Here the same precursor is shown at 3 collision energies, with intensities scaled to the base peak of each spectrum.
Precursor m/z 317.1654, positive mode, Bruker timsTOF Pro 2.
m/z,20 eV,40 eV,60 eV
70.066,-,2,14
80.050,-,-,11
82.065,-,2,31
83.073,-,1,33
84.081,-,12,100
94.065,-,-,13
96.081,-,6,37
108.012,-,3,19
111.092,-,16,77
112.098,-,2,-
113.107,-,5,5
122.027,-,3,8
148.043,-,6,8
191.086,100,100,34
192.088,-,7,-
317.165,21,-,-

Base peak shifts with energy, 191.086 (C7H15N2O2S+) first, then 84.081 (C5H10N+) at the top of the ramp.
The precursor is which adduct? [M+H]+
What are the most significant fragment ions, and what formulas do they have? 191.086 C7H15N2O2S+, 111.092 C6H11N2+, 108.012 C2H6NO2S+, 96.081 C6H10N+, 94.065 C6H8N+, 84.081 C5H10N+, 83.073 C5H9N+, 82.065 C5H8N+
From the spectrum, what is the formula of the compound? C13H24N4O3S
Annotation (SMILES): CC(C)(C)c1nc(CN2CCCC(NS(C)(=O)=O)C2)no1
